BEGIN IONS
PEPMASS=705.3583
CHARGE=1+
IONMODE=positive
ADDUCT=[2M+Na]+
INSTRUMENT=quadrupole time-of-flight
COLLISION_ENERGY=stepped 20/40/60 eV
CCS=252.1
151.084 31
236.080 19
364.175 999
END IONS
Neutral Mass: 341.1852
Formula: C18H23N5O2
Groups: amide, urea, benzene ring, piperidine, pyrazole
Name: N1-(1-benzyl-3-methyl-1H-pyrazol-5-yl)piperidine-1,4-dicarboxamide
Smiles: Cc1cc(NC(=O)N2CCC(C(N)=O)CC2)n(Cc2ccccc2)n1
